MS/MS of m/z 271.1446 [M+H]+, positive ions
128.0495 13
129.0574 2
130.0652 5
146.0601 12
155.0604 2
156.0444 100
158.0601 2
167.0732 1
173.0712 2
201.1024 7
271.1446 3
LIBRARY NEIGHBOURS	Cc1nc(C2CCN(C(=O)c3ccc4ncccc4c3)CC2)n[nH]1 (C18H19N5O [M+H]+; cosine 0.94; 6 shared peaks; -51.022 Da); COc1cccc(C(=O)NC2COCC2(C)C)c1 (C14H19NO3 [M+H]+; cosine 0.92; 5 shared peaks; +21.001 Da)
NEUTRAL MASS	270.1368
CANDIDATE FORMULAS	C8H20ClFN6O (+0.8 ppm), C11H21F3N2S (-1.6 ppm), C16H18N2O2 (+1.8 ppm), C15H23ClO2 (-4.9 ppm); 11 CHNOPSFCl formulas within 5 ppm
FORMULA	C16H18N2O2
FRAGMENTS	201.1024 C12H13N2O+, 156.0444 C10H6NO+, 130.0652 C9H8N+, 128.0495 C9H6N+
SMILES	CCN(C(=O)c1ccc2cccnc2c1)C1CCOC1
INSTRUMENT	Orbitrap ID-X
COLLISION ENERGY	NCE 45
